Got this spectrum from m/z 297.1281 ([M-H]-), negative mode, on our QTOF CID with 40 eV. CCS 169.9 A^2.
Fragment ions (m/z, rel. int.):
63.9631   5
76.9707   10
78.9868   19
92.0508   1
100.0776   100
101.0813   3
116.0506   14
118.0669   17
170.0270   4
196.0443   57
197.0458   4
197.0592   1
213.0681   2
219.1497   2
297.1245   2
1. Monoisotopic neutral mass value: 298.1351
2. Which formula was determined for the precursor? C14H21N2O3S-
3. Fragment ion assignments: 196.0443 C9H10NO2S-, 100.0776 C5H10NO-, 78.9868 CH3O2S-
4. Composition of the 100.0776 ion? C5H10NO-
5. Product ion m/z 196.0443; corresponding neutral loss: C5H11NO
6. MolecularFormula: C14H22N2O3S
7. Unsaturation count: 5
8. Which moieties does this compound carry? amide, aniline nitrogen, sulfonamide, benzene ring
9. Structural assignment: CCC(C)C(=O)NC(C)c1ccccc1NS(C)(=O)=O
